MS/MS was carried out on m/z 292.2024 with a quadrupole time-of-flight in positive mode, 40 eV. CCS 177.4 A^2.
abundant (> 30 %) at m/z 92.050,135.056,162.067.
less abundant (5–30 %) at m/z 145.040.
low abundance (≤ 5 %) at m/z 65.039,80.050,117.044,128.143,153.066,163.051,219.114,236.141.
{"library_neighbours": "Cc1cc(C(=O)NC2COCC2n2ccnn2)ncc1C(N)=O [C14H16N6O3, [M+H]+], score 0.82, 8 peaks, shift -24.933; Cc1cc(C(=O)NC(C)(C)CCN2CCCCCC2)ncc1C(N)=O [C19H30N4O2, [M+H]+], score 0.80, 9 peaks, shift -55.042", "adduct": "[M+H]+", "neutral_mass": "291.1947", "candidate_formulas": "C9H25N9S (-0.8 ppm), C16H25N3O2 (+1.5 ppm), C13H26FN3O3 (-2.4 ppm), C11H26ClN7 (+4.5 ppm); 8 CHNOPSFCl formulas within 10 ppm", "formula": "C16H25N3O2", "smiles": "CCCCN(CCCC)C(=O)c1cc(C)c(C(N)=O)cn1"}
